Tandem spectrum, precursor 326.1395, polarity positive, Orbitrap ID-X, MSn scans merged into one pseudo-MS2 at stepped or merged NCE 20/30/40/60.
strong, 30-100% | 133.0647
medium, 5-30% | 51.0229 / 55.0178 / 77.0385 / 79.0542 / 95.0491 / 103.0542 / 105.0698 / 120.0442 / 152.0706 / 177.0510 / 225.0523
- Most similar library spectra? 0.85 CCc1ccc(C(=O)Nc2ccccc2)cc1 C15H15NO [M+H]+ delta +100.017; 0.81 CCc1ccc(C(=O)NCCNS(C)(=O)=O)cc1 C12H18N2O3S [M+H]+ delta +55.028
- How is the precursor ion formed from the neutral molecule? [M+H]+
- Which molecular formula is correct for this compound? C19H19NO4
- What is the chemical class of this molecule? Benzenoids / Benzene and substituted derivatives
- Give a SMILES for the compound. COC(=O)c1ccc(NC(=O)CCc2ccc3c(c2)CCO3)cc1
